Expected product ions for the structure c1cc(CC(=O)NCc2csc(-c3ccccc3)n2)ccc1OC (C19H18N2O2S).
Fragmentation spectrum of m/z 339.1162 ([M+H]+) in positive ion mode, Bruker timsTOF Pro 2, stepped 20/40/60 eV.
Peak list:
m/z 70.9957 (I=4)
m/z 77.0392 (I=3)
m/z 91.0549 (I=3)
m/z 104.0501 (I=8)
m/z 121.0654 (I=43)
m/z 174.0381 (I=100)
m/z 191.0644 (I=25)
m/z 294.0956 (I=3)
m/z 339.1165 (I=50)
